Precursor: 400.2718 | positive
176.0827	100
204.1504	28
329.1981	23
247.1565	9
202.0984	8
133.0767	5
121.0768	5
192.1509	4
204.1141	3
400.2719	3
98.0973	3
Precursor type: [M+H]+
Formulas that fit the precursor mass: C22H33N5O2 (+2.8 ppm), C15H38FN7S2 (+7.8 ppm), C16H38FN5O3S (-8.6 ppm), C14H32F3N9O (-9.2 ppm); 32 CHNOPSFCl formulas within 10 ppm
Predicted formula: C22H33N5O2
Write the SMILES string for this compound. CCN1CCN(c2ccc(CNC(=O)N3CC4(CCC4)C4COCC43)cn2)CC1
Instrument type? Bruker timsTOF Pro 2
Energy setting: 40 eV
Collision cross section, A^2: 205.7
